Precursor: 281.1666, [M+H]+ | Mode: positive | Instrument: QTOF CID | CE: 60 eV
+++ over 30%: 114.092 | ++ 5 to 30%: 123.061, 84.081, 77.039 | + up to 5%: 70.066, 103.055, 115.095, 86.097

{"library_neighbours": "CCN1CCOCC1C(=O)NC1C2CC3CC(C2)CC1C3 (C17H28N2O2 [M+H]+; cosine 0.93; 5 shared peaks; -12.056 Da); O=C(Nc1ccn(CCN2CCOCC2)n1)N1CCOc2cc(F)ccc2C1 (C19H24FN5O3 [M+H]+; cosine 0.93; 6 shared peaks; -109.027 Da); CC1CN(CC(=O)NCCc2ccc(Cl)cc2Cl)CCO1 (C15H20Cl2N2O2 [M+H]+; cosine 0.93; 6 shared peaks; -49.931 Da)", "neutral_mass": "280.1587", "formula": "C15H21FN2O2", "precursor_ion": "C15H22FN2O2+", "fragments": "123.061 C8H8F+; 114.092 C6H12NO+; 84.081 C5H10N+; 77.039 C6H5+; 70.066 C4H8N+", "diagnostic_ions": "77.039 = phenyl", "groups": "amide; tertiary amine; benzene ring; morpholine; aryl fluoride", "smiles": "Cc1cc(CNC(=O)C(C)N2CCOCC2)ccc1F"}
